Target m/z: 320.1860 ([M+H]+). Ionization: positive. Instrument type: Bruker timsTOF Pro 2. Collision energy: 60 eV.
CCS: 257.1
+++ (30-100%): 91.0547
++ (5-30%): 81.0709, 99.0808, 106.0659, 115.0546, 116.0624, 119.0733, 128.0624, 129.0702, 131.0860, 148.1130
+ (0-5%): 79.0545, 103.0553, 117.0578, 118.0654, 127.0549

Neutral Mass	319.1784
Fragments	131.0860 C10H11+; 129.0702 C10H9+; 116.0624 C9H8+; 99.0808 C6H11O+; 91.0547 C7H7+
Formula	C18H25NO4
Rdbe	7
Smiles	CC1CC(C)C(C(=O)NCC(CC)(C(=O)O)c2ccccc2)O1
